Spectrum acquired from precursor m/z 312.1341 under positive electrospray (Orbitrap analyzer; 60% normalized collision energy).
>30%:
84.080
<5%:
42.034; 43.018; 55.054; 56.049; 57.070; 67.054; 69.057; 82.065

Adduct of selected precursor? [M+H]+. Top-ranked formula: C17H17N3O3. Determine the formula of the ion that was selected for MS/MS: C17H18N3O3+. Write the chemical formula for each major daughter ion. 84.080 C5H10N+; 55.054 C4H7+. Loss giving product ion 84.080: C12H8N2O3. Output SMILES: C1CN(C(C)=O)CC1(C)c1nc(-c2cc3ccccc3o2)no1.
